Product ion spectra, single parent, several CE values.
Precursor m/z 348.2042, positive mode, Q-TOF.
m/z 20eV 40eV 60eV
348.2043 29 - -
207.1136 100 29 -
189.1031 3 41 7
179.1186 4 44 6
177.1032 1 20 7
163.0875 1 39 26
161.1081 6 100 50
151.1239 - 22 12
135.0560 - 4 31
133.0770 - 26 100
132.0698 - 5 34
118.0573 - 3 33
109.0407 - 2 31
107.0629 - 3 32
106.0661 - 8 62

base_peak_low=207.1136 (C11H15N2O2+); base_peak_high=133.0770 (C8H9N2+)
Adduct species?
[M+H]+
Empirical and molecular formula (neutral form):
C17H25N5O3
Structural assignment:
C1(=O)NCC2CN(C(=O)c3cn(CC)nc3C3CCOCC3)CCN12
Assigned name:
7-[1-ethyl-3-(oxan-4-yl)-1H-pyrazole-4-carbonyl]-octahydroimidazo[1,5-a]pyrazin-3-one
